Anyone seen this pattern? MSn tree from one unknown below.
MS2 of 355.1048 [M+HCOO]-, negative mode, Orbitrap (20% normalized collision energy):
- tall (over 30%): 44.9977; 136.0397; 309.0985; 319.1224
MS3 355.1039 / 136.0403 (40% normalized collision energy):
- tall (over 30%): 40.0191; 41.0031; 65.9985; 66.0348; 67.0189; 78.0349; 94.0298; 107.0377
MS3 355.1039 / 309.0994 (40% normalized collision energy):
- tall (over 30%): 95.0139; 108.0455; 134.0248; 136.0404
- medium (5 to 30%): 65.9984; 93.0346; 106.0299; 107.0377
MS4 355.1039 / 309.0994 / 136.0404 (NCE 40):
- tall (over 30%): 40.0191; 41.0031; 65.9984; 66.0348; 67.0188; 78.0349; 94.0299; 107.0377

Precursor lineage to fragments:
C17H15N4O5-, minus C10H9N3O3 gives C7H6NO2-
C17H15N4O5-, minus CH2O2 gives C16H13N4O3-, minus C9H7N3O gives C7H6NO2-
Question: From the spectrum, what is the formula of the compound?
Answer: C16H14N4O3
Question: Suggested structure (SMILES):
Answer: O=C(NCc1cnn2ccccc12)Nc1ccc2c(c1)OCO2
